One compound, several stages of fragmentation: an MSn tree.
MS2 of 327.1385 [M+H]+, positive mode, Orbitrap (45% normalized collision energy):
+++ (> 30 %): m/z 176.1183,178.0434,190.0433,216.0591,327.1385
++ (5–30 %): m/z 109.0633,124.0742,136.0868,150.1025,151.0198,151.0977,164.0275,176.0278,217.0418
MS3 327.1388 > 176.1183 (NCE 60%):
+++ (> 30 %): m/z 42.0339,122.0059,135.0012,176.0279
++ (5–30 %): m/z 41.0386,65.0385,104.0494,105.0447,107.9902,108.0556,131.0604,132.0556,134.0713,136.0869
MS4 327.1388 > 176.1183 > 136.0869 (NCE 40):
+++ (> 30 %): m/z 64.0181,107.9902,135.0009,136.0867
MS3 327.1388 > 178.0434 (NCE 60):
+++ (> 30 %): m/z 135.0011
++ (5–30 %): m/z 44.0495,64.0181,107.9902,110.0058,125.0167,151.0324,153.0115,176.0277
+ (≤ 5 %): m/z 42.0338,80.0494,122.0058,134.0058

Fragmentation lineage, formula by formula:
C16H19N6S+ -(C6H5N3S)-> C10H14N3+ -(C3H4)-> C7H10N3+
C16H19N6S+ -(C8H11N3)-> C8H8N3S+
1. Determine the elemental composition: C16H18N6S
2. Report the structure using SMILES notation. c1nc(N2CCC(c3nncn3C3CC3)CC2)c2ccsc2n1
